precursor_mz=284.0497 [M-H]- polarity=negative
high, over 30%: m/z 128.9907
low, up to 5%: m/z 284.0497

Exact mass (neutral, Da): 285.0568. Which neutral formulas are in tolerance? C13H13ClFNO3 (+0.6 ppm), C9H12ClN7S (+2.2 ppm), C9H11F4N3OS (+3.8 ppm); 20 CHNOPSFCl formulas within 5 ppm. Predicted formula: C13H13ClFNO3. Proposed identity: 1-(2-chloro-6-fluorobenzoyl)piperidine-3-carboxylic acid. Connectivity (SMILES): O=C(O)C1CCCN(C(=O)c2c(F)cccc2Cl)C1. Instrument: Orbitrap ID-X. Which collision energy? 30% (normalized).
